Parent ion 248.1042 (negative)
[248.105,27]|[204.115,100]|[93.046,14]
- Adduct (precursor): [M-H]-
- Molecular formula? C12H15N3O3
- What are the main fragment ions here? 204.115 C11H14N3O-; 93.046 C5H5N2-
- Neutral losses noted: CO2 (carbon dioxide) to 204.115
- What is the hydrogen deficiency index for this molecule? 7
- Translate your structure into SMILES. Cc1cnc(C(=O)N2CCCC(C(=O)O)C2)cn1
- Proper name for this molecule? 1-(5-methylpyrazine-2-carbonyl)piperidine-3-carboxylic acid
- Which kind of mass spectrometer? Bruker timsTOF Pro 2
- Collision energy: 20 eV
- Collision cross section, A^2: 160.8
